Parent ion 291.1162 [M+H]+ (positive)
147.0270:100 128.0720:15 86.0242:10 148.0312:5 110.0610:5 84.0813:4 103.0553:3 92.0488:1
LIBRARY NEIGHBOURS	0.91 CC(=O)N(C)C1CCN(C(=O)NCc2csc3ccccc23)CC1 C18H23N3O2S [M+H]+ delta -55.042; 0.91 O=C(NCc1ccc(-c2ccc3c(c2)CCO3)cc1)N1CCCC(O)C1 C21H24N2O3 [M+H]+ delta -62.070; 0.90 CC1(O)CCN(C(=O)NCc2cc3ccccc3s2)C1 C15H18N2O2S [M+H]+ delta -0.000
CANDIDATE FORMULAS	C15H18N2O2S (+0.1 ppm), C11H21ClF2O4 (-2.5 ppm), C13H17F3N2S (+8.5 ppm), C11H14N8S (+9.3 ppm); 37 CHNOPSFCl formulas within 10 ppm
FORMULA	C15H18N2O2S
FRAGMENTS	147.0270 C9H7S+, 128.0720 C6H10NO2+, 110.0610 C6H8NO+, 86.0242 C3H4NO2+, 84.0813 C5H10N+
SMILES	CC1CC(O)CN1C(=O)NCc1cc2ccccc2s1
INSTRUMENT	Bruker timsTOF Pro 2
COLLISION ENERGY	40 eV
CCS	169.0
